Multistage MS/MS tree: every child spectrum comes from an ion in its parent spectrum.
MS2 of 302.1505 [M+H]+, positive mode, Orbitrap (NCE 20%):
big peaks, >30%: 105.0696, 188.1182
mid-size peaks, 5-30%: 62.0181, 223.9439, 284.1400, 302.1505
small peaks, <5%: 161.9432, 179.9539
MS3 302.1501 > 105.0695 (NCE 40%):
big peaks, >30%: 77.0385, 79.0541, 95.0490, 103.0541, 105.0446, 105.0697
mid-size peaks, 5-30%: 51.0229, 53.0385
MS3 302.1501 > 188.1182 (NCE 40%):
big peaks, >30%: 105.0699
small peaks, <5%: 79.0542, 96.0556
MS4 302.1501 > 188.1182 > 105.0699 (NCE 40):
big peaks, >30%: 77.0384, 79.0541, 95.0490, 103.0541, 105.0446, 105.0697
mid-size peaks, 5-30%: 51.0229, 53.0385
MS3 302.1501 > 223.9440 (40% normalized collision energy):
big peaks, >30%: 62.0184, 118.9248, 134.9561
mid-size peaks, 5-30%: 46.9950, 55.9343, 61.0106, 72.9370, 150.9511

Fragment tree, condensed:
C16H20N3O3+ -(C8H11N3O3)-> C8H9+
C16H20N3O3+ -(C5H6O3)-> C11H14N3+ -(C3H5N3)-> C8H9+
1. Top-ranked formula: C16H19N3O3
2. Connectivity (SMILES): Cc1ccccc1Cn1ccc(NC(=O)CCCC(=O)O)n1
3. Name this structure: 5-{[1-(2-methylbenzyl)-1H-pyrazol-3-yl]amino}-5-oxopentanoic acid
